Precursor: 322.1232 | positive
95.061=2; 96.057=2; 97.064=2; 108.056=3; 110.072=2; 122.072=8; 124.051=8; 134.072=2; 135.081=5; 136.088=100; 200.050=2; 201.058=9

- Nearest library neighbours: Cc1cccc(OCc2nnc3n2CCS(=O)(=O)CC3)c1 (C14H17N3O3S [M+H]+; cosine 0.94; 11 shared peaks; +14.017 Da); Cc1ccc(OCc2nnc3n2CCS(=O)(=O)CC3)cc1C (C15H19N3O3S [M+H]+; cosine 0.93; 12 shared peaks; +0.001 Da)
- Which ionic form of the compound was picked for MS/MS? [M+H]+
- Empirical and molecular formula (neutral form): C15H19N3O3S
- Fragment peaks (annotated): 136.088 C7H10N3+, 124.051 C5H6N3O+, 122.072 C6H8N3+
- Putative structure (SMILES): Cc1ccc(C)c(OCc2nnc3n2CCS(=O)(=O)CC3)c1
- Instrument: Bruker timsTOF Pro 2
- Energy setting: 40 eV
- CCS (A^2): 175.8
